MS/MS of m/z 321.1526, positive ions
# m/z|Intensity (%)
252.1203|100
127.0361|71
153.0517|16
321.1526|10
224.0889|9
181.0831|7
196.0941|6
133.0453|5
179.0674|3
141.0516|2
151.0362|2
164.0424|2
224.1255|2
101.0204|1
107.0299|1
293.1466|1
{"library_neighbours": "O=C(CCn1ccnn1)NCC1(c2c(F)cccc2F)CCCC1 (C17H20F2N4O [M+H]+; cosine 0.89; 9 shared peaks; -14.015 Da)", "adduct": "[M+H]+", "formula": "C16H18F2N4O", "smiles": "O=C(CCn1ccnn1)N1CCCC(c2cc(F)ccc2F)C1", "name": "1-[3-(2,5-difluorophenyl)piperidin-1-yl]-3-(1H-1,2,3-triazol-1-yl)propan-1-one", "instrument": "Bruker timsTOF Pro 2", "collision_energy": "stepped 20/40/60 eV", "ccs": "171.6"}
